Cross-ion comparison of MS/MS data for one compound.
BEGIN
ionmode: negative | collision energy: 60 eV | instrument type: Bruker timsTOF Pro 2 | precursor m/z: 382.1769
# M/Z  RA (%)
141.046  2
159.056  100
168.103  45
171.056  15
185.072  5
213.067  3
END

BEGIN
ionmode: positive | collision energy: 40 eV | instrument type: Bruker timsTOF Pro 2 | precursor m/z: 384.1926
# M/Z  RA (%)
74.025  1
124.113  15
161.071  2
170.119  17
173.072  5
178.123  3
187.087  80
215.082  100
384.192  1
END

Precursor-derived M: 383.1842 from 382.1769 as [M-H]-, 383.1853 from 384.1926 as [M+H]+.
1. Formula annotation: C21H25N3O4
2. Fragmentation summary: from the [M+H]+ precursor, 215.082 C12H11N2O2+, 187.087 C11H11N2O+, 173.072 C10H9N2O+, 170.119 C9H16NO2+, 124.113 C8H14N+
3. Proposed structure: O=C(O)C1CC2CCCCC2N1C(=O)CCCc1nc2ccccc2c(=O)[nH]1
